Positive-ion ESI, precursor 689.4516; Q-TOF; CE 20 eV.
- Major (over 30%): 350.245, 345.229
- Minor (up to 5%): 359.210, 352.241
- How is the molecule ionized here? [2M+H]+
- Elemental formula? C19H28N4O2
- What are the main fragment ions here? 345.229 C19H29N4O2+
